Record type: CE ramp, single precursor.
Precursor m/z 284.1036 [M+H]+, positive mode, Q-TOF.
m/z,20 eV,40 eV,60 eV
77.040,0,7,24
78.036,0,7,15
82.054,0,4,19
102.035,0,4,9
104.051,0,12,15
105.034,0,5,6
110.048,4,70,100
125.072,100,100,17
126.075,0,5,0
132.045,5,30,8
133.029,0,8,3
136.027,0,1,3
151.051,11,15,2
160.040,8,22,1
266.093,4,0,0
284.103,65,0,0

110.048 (C5H6N2O+) becomes the base peak at high energy, while 125.072 (C6H9N2O+) holds that role at low energy.
- Fragment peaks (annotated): 160.040 C9H6NO2+; 151.051 C7H7N2O2+; 132.045 C8H6NO+; 125.072 C6H9N2O+; 110.048 C5H6N2O+; 104.051 C7H6N+; 82.054 C4H6N2+; 78.036 C5H4N+
- Elemental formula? C15H13N3O3
- Identify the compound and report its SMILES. COc1cccnc1NC(=O)Cc1noc2ccccc12
